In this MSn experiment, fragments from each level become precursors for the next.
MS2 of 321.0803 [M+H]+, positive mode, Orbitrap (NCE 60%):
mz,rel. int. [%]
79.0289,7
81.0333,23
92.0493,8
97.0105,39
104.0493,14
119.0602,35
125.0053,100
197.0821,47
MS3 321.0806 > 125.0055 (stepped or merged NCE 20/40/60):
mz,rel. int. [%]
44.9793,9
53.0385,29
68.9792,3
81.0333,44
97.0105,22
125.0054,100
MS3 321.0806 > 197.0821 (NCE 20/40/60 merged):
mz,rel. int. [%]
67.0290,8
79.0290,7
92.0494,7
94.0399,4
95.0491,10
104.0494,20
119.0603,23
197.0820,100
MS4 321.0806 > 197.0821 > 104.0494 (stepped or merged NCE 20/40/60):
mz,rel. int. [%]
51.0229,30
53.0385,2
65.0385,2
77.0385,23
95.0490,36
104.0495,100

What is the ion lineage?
C17H13N4OS+ -(C11H8N4)-> C6H5OS+
C17H13N4OS+ -(C6H4OS)-> C11H9N4+
So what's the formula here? C17H12N4OS. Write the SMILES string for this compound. Oc1ccc(Sc2ccc3nnc(-c4ccccc4)n3n2)cc1.
